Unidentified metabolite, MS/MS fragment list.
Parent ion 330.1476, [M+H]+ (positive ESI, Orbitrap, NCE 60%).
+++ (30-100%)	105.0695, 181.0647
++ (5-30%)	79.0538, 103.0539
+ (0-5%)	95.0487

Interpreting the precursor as [M+H]+ gives M = 330.1476 - 1.0073, i.e. 329.1403 Da.
formula_candidates=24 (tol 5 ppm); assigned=C22H19NO2; error=-3.8 ppm; rdbe=14
Fragment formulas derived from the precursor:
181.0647 C13H9O+, loss of C9H11NO
105.0695 C8H9+, loss of C14H11NO2
103.0539 C8H7+, loss of C14H13NO2
79.0538 C6H7+, loss of C16H13NO2
The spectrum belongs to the C22H19NO2 compound CC(NC(=O)C1c2ccccc2Oc2ccccc21)c1ccccc1.
Exact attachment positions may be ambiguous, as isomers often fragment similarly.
